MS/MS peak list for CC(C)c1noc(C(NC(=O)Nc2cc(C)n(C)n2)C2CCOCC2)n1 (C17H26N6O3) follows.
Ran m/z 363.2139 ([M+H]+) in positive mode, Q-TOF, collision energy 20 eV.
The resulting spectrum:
138.067(100)
112.088(47)
114.092(18)
363.215(18)
226.156(14)
251.151(4)
97.066(3)
